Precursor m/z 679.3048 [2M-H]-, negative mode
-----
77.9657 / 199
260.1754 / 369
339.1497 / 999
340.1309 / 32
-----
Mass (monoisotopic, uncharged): 340.1569. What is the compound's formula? C15H24N4O3S. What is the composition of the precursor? C30H47N8O6S2-. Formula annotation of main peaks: 339.1497 C15H23N4O3S-, 260.1754 C15H22N3O-, 77.9657 NO2S-. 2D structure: Cc1cc(C)cc(NC(=O)CN2CCCN(S(N)(=O)=O)CC2)c1. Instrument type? Bruker timsTOF Pro 2. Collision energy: 20/40/60 eV combined. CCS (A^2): 249.7.
